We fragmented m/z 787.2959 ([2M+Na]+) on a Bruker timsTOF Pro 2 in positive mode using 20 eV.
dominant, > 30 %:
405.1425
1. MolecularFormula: C21H22N2O5
